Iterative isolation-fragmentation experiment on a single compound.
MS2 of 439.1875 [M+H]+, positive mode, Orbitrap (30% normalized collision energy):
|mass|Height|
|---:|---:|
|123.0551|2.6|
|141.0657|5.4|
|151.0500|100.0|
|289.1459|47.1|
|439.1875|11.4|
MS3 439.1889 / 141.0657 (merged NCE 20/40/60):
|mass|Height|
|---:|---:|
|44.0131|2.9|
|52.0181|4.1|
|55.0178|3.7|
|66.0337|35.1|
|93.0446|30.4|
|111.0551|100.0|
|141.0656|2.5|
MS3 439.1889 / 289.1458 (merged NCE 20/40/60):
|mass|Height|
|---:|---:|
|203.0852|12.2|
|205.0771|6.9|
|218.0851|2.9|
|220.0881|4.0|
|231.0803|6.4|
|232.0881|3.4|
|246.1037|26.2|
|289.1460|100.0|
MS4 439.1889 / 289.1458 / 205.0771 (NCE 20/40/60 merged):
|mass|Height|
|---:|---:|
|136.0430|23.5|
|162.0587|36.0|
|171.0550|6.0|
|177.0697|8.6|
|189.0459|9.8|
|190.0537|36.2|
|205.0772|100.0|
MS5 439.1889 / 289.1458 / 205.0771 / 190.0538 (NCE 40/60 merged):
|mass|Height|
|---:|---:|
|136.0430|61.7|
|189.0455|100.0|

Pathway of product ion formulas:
C22H24FN6O3+, minus C7H6N2O2 gives C15H18FN4O+, minus C4H8N2 gives C11H10FN2O+, minus CH3 gives C10H7FN2O+
formula: C22H23FN6O3
smiles: c1(=O)cc(C)ncn1CC(=O)N1CCN(c2ncnc(-c3ccc(OC)cc3)c2F)CC1
